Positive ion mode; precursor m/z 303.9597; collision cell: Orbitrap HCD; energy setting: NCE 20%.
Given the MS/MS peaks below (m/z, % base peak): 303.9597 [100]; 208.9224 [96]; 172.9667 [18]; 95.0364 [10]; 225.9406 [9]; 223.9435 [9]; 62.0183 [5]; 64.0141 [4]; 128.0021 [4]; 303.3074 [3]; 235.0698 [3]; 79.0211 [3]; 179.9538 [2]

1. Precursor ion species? [M+H]+
2. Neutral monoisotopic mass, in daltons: 302.9524
3. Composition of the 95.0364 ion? C5H5NO+
4. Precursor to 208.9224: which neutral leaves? C5H5NO
5. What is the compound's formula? C11H7Cl2NO3S
6. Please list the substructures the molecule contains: benzene ring; pyridine; aryl chloride
7. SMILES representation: O=c1ccccn1S(=O)(=O)c1cc(Cl)ccc1Cl
